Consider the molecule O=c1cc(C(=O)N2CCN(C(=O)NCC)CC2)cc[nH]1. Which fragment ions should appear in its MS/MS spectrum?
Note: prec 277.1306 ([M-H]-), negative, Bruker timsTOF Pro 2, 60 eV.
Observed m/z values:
66.035, 99 (C4H4N-) | 93.022, 352 | 94.030, 999 (C5H4NO-) | 106.030, 93 (C6H4NO-) | 107.039, 133 | 108.046, 93 (C6H6NO-) | 119.026, 79 (C6H3N2O-) | 120.046, 74 | 121.040, 45 (C6H5N2O-) | 133.041, 52 (C7H5N2O-) | 135.032, 39 | 135.056, 79 (C7H7N2O-) | 149.036, 38 (C7H5N2O2-) | 161.036, 35 (C8H5N2O2-) | 163.052, 138 (C8H7N2O2-) | 178.098, 38 (C9H12N3O-)
CCS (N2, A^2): 173.5
